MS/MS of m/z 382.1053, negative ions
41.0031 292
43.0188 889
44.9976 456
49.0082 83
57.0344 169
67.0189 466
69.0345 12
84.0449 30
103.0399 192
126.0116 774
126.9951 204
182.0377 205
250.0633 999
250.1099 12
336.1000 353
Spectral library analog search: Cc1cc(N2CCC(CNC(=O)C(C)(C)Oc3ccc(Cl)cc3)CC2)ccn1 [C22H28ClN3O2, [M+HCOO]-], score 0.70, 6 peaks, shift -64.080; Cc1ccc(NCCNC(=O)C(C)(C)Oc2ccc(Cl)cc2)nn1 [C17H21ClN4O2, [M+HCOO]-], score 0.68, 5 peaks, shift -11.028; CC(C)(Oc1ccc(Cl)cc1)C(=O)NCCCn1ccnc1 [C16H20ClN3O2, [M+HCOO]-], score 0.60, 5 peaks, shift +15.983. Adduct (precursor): [M+HCOO]-. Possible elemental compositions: C18H21ClFNS (+1.1 ppm), C15H22ClF2NOS (-2.3 ppm), C17H20ClNO4 (-2.9 ppm), C16H17F2N3OS (+3.1 ppm); 32 CHNOPSFCl formulas within 5 ppm. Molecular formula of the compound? C17H20ClNO4. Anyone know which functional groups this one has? amide, alcohol, benzene ring, furan, aryl chloride. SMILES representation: CC(C)(Oc1ccc(Cl)cc1)C(=O)NCCC(O)c1ccco1. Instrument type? Orbitrap ID-X, MSn scans merged into one pseudo-MS2. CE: NCE 15/20/40/60 merged.
